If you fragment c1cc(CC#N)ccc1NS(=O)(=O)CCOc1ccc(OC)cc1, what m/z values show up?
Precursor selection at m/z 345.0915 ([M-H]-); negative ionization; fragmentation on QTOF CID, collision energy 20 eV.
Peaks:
108.022 / 41 [C6H4O2-], 123.045 / 48 [C7H7O2-], 157.077 / 95, 221.040 / 5 [C10H9N2O2S-], 345.092 / 100 [C17H17N2O4S-]
